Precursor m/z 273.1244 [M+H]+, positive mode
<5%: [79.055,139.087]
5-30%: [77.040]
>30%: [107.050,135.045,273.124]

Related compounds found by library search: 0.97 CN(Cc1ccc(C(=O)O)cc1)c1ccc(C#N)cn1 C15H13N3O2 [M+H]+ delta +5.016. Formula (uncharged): C15H16N2O3. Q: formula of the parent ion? C15H17N2O3+. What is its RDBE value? 9. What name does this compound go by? 4-{[6-oxo-4-(propan-2-yl)-1,6-dihydropyrimidin-1-yl]methyl}benzoic acid. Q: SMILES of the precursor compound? CC(C)c1cc(=O)n(Cc2ccc(C(=O)O)cc2)cn1. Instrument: Bruker timsTOF Pro 2. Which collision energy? 20/40/60 eV combined.
